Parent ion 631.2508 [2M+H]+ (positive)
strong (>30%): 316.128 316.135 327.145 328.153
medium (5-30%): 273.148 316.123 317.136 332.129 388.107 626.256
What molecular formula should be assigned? C16H17N3O4. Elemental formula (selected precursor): C32H35N6O8+. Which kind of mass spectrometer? Bruker timsTOF Pro 2. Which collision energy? 20 eV. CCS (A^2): 240.8.
